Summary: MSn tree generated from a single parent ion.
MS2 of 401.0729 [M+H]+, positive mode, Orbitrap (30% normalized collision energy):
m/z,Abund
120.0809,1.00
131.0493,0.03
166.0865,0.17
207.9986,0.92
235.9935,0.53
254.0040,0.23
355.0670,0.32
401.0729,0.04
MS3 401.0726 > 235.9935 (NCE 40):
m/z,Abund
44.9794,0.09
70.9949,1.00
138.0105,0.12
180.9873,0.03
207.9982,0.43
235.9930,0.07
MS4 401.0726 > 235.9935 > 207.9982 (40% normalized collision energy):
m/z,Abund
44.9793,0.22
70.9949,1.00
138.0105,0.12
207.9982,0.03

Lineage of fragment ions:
C20H18ClN2O3S+ -(C9H11NO2)-> C11H7ClNOS+ -(CO)-> C10H7ClNS+
Formula: C20H17ClN2O3S
Smiles: c1ccc(CC(NC(=O)Cc2csc(-c3ccc(Cl)cc3)n2)C(=O)O)cc1
